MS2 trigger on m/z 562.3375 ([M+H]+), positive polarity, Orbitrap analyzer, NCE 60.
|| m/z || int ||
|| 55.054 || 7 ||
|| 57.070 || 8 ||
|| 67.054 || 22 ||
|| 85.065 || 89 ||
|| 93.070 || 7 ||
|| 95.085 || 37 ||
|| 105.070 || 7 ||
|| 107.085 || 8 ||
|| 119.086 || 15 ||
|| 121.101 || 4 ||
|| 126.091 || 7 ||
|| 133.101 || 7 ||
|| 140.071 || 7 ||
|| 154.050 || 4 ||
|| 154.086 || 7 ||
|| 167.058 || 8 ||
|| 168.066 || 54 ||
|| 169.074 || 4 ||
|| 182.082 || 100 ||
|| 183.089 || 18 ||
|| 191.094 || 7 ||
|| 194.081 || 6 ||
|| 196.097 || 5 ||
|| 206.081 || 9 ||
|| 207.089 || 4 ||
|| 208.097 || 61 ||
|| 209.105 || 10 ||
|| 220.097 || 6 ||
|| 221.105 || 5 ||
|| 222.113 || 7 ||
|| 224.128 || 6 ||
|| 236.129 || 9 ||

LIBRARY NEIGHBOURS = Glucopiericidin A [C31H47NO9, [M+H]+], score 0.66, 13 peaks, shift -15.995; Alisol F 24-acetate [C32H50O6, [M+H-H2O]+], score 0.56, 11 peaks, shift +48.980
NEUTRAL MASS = 561.3302
CANDIDATE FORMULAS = C31H47NO8 (+0.1 ppm), C24H53ClN3O7P (-1.3 ppm), C25H53Cl2N3O6 (-1.6 ppm), C27H48F5NO3S (+4.8 ppm); 92 CHNOPSFCl formulas within 5 ppm
FORMULA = C31H47NO8
PRECURSOR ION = C31H48NO8+
FRAGMENTS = 208.097 C11H14NO3+; 182.082 C9H12NO3+; 85.065 C5H9O+
DIAGNOSTIC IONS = 57.070 = butyl cation
CLASS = Prenol lipids / Sesquiterpenoids
SMILES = CC=C(C)C(O)C(C)C=C(C)C=CCC(C)=CCc1nc(OC)c(OC)c(OC2OC(C)C(O)C(O)C2O)c1C
NAME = 3'-Deoxytalopiericidin A1
